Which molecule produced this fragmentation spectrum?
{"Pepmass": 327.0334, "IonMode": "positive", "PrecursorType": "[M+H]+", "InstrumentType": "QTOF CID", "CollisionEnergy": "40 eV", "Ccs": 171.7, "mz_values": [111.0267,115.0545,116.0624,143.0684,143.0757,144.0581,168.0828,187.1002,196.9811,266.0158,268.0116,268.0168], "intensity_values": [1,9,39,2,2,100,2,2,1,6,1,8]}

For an [M+H]+ ion, the uncharged species has mass 327.0334 - 1.0073 = 326.0261 Da.
The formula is C13H15BrN2O3 (-1.5 ppm, RDBE 7).
The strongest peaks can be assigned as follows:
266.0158 C12H13BrNO+, loss of CH3NO2
144.0581 C10H8O+, loss of C3H8BrN2O2
116.0624 C9H8+, loss of C4H8BrN2O3
115.0545 C9H7+, loss of C4H9BrN2O3
Assign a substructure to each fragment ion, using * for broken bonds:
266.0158 *CCNC(=O)C1CC1c1cccc(Br)c1
144.0581 *C(=O)C1CC1c1cccc(*)c1
116.0624 *c1cccc(C2CC2*)c1
115.0545 *c1cccc(C2CC2*)c1
The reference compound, NC(=O)OCCNC(=O)C1CC1c1cccc(Br)c1, has the formula C13H15BrN2O3.
